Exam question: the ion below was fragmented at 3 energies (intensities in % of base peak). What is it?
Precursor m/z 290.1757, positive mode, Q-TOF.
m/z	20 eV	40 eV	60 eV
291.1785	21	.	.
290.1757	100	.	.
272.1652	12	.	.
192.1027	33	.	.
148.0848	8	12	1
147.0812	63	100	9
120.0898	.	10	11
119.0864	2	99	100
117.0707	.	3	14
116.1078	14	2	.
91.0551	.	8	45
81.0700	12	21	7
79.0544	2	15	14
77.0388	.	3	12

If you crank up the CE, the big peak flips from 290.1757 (C17H24NO3+) to 119.0864 (C9H11+).
Question: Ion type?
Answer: [M+H]+
Question: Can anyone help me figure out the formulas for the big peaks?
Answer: 272.1652 C17H22NO2+, 192.1027 C11H14NO2+, 147.0812 C10H11O+, 119.0864 C9H11+, 117.0707 C9H9+, 116.1078 C6H14NO+, 91.0551 C7H7+, 81.0700 C6H9+
Question: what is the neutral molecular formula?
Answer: C17H23NO3
Question: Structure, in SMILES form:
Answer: Cc1cc2c(cc1C)OC(C(=O)NCCC1CCCO1)C2
Question: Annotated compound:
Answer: 5,6-dimethyl-N-[2-(oxolan-2-yl)ethyl]-2,3-dihydro-1-benzofuran-2-carboxamide
